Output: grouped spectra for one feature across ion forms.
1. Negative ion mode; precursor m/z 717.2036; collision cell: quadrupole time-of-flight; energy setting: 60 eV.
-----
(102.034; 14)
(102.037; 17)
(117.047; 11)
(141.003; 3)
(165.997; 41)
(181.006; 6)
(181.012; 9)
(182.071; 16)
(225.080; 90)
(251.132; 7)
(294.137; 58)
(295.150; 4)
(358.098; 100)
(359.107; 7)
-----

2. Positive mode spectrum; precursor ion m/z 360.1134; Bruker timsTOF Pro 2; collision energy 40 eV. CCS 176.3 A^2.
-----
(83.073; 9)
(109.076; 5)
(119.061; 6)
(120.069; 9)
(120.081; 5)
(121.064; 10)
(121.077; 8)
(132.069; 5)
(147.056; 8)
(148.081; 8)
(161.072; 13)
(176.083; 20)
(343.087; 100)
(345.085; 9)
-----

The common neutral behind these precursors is 359.1054 from 717.2036 as [2M-H]-; 359.1061 from 360.1134 as [M+H]+.
{"formula": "C16H17N5O3S", "fragments": "from the [M+H]+ precursor, 343.087 C16H15N4O3S+, 176.083 C9H10N3O+, 161.072 C9H9N2O+, 120.069 C7H8N2+, 83.073 C5H9N+", "smiles": "c1ccc(C#N)c(S(=O)(=O)N2CCCC(c3cc(C(N)=O)[nH]n3)C2)c1", "name": "3-[1-(2-cyanobenzenesulfonyl)piperidin-3-yl]-1H-pyrazole-5-carboxamide"}
